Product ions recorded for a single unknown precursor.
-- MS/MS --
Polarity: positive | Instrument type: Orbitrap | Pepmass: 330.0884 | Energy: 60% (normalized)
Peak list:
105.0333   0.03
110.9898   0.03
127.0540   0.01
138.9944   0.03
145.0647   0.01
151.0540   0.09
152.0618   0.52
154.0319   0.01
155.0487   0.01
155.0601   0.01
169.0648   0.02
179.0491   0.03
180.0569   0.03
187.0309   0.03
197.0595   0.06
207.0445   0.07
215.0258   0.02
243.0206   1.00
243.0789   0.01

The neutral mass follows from [M+H]+ as 330.0884 - 1.0073 = 329.0811 Da.
Of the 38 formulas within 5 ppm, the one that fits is C18H16ClNO3 (-2.3 ppm, RDBE 11).
Identify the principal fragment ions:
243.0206 C14H8ClO2+, loss of morpholine (C4H9NO)
207.0445 C14H7O2+, loss of C4H10ClNO
179.0491 C13H7O+, loss of C5H10ClNO2
152.0618 C12H8+, loss of C6H9ClNO3
151.0540 C12H7+, loss of C6H10ClNO3
138.9944 C7H4ClO+, loss of C11H13NO2
Fragment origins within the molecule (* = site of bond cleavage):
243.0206 *C(=O)c1ccccc1C(=O)c1ccc(Cl)cc1
207.0445 *C(=O)c1ccccc1C(=O)c1ccc(*)cc1
179.0491 *c1ccc(C(=O)c2ccccc2*)cc1
138.9944 *C(=O)c1ccc(Cl)cc1
Conclusion: (4-chlorophenyl)[2-(4-morpholinylcarbonyl)phenyl]methanone, C18H16ClNO3, O=C(c1ccc(Cl)cc1)c1ccccc1C(=O)N1CCOCC1.
